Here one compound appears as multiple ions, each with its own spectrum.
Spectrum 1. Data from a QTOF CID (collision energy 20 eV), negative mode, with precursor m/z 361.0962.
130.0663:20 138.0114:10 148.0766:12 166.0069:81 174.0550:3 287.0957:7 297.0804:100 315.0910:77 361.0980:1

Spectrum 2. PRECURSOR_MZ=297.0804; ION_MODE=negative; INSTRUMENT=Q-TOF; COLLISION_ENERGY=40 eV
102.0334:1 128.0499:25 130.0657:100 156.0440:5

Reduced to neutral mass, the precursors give 316.0980 from 361.0962 as [M+HCOO]-; 316.0982 from 297.0804 as [M-H-H2O]-.
Formula: C17H17ClN2O2
Fragments: from the [M+HCOO]- precursor, 315.0910 C17H16ClN2O2-, 297.0804 C17H14ClN2O-, 166.0069 C8H5ClNO-, 148.0766 C9H10NO-, 130.0663 C9H8N-
Smiles: O=C(NCc1cccc(Cl)c1)NC1c2ccccc2CC1O
